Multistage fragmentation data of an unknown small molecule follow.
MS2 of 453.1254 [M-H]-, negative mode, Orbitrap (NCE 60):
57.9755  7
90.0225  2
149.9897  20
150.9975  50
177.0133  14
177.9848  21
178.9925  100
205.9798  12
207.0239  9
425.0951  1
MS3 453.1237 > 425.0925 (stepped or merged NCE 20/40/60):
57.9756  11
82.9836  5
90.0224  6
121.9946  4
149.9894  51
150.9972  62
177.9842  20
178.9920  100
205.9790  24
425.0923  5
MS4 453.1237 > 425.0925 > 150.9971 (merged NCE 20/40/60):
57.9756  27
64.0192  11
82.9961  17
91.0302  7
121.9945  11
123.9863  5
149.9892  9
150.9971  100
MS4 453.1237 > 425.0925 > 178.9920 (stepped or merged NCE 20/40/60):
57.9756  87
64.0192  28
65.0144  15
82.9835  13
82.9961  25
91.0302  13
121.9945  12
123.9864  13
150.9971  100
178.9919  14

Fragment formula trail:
C22H21N4O5S- -(C2H4)-> C20H17N4O5S- -(C14H14N2O4)-> C6H3N2OS-
C22H21N4O5S- -(C2H4)-> C20H17N4O5S- -(C13H14N2O3)-> C7H3N2O2S-
1. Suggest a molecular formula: C22H22N4O5S
2. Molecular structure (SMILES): Cn1ccc(C(=O)N2CCCCC2C(=O)Nc2nc3cc4c(cc3s2)OCCO4)cc1=O
